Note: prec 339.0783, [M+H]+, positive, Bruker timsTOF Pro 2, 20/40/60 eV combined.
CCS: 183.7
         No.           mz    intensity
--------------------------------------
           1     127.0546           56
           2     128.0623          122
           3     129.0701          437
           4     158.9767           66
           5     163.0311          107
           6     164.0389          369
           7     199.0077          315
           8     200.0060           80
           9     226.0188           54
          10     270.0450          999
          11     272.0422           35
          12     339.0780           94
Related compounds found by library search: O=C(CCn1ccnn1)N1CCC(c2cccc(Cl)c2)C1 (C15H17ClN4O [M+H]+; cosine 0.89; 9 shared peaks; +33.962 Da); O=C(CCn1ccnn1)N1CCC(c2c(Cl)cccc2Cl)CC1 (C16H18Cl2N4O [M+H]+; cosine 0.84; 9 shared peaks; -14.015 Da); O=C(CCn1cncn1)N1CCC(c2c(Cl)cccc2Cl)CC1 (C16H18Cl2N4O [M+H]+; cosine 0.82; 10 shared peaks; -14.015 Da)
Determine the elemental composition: C15H16Cl2N4O
Which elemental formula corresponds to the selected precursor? C15H17Cl2N4O+
Annotation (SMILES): CC1c2cc(Cl)c(Cl)cc2CCN1C(=O)CCn1ccnn1
